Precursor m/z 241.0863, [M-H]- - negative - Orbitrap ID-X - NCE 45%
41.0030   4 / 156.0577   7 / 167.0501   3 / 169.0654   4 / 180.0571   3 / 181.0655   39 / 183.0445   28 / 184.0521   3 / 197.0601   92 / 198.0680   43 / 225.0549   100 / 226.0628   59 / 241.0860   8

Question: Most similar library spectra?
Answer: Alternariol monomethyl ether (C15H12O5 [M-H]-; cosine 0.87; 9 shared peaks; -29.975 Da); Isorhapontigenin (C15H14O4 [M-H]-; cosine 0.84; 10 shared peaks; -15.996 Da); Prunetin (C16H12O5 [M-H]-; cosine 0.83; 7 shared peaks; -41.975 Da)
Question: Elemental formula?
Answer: C15H14O3
Question: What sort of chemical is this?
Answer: Phenylpropanoids and polyketides / Stilbenes
Question: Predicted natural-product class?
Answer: Shikimates and Phenylpropanoids; Stilbenoids
Question: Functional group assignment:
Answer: phenol; methoxy; benzene ring
Question: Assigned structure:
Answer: COc1cc(O)cc(C=Cc2cccc(O)c2)c1
Question: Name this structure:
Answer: Thunalbene
Question: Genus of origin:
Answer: Pholidota
